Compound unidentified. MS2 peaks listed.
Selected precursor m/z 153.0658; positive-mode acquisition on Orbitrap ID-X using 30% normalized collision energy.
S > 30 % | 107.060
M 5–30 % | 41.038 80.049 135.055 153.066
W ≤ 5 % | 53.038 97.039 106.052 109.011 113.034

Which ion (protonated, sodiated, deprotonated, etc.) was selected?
[M+H]+
Molecular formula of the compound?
C7H8N2O2
What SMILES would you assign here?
C=CCn1ccnc1C(=O)O
